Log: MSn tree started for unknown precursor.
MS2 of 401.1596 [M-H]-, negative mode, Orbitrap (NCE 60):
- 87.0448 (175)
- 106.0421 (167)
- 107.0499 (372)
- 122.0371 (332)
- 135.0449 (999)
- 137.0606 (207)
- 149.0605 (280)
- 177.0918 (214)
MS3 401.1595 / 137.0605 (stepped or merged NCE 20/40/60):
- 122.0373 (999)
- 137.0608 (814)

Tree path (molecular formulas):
C22H25O7-, minus C14H16O5 gives C8H9O2-
Q: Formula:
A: C22H26O7
Q: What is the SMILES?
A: O(C)c1cc(C)c(C(=O)OC2(C)C(=O)C3=C(C=C(CCC)OC3)CC2O)c(O)c1
